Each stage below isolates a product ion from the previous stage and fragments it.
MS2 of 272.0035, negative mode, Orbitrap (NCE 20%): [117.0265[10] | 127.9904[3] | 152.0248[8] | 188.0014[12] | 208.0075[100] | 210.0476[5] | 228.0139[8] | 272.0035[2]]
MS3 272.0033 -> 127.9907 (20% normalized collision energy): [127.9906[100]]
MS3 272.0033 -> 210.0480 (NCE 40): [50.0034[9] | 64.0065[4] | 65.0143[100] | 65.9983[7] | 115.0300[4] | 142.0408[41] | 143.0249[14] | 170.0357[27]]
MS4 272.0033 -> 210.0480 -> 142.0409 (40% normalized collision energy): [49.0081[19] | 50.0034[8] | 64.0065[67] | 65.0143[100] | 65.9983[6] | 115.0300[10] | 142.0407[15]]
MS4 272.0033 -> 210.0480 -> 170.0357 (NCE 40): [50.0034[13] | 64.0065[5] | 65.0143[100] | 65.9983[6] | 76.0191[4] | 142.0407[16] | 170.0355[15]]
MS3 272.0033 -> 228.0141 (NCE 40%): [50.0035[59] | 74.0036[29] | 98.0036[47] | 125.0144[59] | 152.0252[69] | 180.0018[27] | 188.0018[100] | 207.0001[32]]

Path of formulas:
C10H5ClF2N3O2- -(CO2)-> C9H5ClF2N3-
1. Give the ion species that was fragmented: [M-H]-
2. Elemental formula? C10H6ClF2N3O2
3. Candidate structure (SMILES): O=C(O)c1cnn(-c2ncccc2Cl)c1C(F)F
